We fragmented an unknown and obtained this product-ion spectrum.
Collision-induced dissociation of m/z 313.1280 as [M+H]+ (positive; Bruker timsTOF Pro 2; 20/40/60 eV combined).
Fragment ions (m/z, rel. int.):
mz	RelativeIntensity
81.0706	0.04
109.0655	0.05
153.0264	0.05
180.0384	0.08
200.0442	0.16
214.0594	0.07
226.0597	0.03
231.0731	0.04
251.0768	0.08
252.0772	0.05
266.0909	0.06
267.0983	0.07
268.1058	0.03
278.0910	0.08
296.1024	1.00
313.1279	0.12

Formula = C14H15F3N4O
Groups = amide, aniline nitrogen, nitrile, pyridine, piperidine, trifluoromethyl
Smiles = N#Cc1ccc(C(F)(F)F)nc1N1CCCC(CC(N)=O)C1
